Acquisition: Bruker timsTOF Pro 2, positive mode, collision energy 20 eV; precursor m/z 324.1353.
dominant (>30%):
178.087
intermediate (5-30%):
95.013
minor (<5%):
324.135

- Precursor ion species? [M+H]+
- Formula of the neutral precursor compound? C18H17N3O3
- Structural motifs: amide, benzene ring, piperidine, furan
- Candidate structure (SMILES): O=C(c1ccoc1)N1CCCCC1c1nc(-c2ccccc2)no1
- Name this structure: 1-(furan-3-carbonyl)-2-(3-phenyl-1,2,4-oxadiazol-5-yl)piperidine
